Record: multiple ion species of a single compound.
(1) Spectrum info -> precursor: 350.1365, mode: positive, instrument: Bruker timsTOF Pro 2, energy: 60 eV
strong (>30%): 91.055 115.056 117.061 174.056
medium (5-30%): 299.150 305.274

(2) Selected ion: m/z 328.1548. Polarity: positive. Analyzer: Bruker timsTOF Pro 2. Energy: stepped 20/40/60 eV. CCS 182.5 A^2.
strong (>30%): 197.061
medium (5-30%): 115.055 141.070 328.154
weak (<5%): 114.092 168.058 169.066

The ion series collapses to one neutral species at 327.1473 from 350.1365 as [M+Na]+; 327.1475 from 328.1548 as [M+H]+.
Which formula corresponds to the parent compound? C19H21NO4
Which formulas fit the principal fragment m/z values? from the [M+H]+ precursor, 197.061 C13H9O2+, 141.070 C11H9+, 114.092 C6H12NO+
Structure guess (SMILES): COC1CC(CO)N(C(=O)c2ccc(Oc3ccccc3)cc2)C1
Best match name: [(2S,4R)-4-methoxy-1-(4-phenoxybenzoyl)pyrrolidin-2-yl]methanol
